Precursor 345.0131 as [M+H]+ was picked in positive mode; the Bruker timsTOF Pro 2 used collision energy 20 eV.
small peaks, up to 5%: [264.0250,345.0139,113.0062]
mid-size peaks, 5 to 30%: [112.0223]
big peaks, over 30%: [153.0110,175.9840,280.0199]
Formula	C13H13ClN2O3S2
Smiles	Cc1c(Cl)cccc1C(=O)NCc1ccc(S(N)(=O)=O)s1
